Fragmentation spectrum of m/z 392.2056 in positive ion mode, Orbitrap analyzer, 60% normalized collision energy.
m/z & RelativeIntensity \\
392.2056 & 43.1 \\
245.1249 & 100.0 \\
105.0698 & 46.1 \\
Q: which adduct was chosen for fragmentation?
[M+Na]+
Which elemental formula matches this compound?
C20H27N5O2
Which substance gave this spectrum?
N-{1-[2-(azepan-1-yl)-2-oxoethyl]-1H-1,2,4-triazol-3-yl}-2-phenylbutanamide
Connectivity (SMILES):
C1CCCN(C(=O)Cn2cnc(NC(=O)C(CC)c3ccccc3)n2)CC1
